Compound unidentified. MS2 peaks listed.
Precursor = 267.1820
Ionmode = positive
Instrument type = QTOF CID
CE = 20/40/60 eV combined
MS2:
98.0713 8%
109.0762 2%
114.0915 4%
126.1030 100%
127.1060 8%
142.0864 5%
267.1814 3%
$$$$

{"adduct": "[M+H]+", "neutral_mass": "266.1743", "precursor_ion": "C13H23N4O2+", "fragments": "142.0864 C7H12NO2+, 126.1030 C6H12N3+, 98.0713 C4H8N3+", "formula": "C13H22N4O2", "rdbe": "5", "smiles": "CCc1[nH]nc(NC(=O)CNC(=O)C(C)(C)C)c1C"}
